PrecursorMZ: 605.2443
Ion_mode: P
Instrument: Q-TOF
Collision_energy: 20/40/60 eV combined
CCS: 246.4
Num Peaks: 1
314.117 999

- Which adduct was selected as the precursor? [2M+Na]+
- Anyone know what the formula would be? C16H18FNO3
